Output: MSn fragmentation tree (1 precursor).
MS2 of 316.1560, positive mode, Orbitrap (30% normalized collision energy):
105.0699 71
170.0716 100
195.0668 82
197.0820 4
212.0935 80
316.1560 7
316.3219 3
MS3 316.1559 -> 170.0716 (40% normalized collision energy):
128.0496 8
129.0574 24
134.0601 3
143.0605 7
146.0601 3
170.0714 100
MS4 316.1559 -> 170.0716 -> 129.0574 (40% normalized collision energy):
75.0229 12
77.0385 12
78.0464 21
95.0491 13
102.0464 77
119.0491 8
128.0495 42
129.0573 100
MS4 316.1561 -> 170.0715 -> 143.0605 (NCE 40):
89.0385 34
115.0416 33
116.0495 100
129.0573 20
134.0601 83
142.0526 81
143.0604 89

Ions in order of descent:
C19H18N5+ -(C9H10N2)-> C10H8N3+ -(CHN2)-> C9H7N+
C19H18N5+ -(C9H10N2)-> C10H8N3+ -(CHN)-> C9H7N2+
ADDUCT	[M+H]+
FORMULA	C19H17N5
SMILES	CC(N=C(NC#N)Nc1cccc2ncccc12)c1ccccc1
